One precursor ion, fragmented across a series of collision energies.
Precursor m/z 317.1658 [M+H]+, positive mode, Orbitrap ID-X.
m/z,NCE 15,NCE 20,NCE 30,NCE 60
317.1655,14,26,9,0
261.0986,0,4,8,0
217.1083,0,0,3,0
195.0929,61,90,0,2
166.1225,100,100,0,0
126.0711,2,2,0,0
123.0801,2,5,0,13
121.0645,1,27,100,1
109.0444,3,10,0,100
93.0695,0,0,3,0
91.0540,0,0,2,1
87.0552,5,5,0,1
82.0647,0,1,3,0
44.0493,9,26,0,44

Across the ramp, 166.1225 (C10H16NO+) is the base peak at the low end and 109.0444 (C7H6F+) at the high end.
For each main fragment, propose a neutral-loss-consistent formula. 195.0929 C10H12FN2O+; 166.1225 C10H16NO+; 123.0801 C8H11O+; 121.0645 C8H9O+; 109.0444 C7H6F+; 44.0493 C2H6N+. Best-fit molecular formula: C18H21FN2O2. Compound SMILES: C(NC(=O)NCCOc1cc(C)cc(C)c1)c1ccc(F)cc1.
